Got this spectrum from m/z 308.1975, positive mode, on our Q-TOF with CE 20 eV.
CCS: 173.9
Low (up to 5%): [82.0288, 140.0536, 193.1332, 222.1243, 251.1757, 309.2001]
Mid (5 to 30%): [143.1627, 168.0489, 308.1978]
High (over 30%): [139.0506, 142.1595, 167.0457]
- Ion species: [M+H]+
- Mass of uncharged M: 307.1896
- Which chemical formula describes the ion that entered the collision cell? C16H26N3O3+
- Composition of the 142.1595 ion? C9H20N+
- Going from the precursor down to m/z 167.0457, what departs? C9H19N
- Formula: C16H25N3O3
- Functional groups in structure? amide, piperidine, pyrimidine
- What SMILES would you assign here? CCCC1C(C)CCCN1C(=O)Cn1ccc(=O)n(C)c1=O
